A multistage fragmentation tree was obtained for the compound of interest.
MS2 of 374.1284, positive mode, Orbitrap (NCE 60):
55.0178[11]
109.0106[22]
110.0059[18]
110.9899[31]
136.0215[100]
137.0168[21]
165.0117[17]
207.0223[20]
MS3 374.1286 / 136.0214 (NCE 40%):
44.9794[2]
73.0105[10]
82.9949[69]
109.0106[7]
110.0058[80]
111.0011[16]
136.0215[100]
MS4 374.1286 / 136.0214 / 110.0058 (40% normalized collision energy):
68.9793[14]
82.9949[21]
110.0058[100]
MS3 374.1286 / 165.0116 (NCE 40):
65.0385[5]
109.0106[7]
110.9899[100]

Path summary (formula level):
C17H20N5O3S+, minus C10H15N3O2 gives C7H5N2OS+
Name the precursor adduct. [M+H]+. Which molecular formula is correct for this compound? C17H19N5O3S. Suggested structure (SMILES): Cc1noc(C2CCN(C(=O)CCc3nnc(-c4ccsc4)o3)CC2)n1.
